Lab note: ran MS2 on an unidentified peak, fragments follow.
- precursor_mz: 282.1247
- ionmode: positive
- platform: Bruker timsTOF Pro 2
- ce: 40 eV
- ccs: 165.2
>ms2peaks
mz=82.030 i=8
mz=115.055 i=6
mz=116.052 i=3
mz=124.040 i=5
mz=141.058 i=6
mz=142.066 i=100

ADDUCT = [M+H]+
FORMULA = C16H15N3O2
SMILES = Cc1noc(C)c1C(=O)NCc1cccc2cccnc12
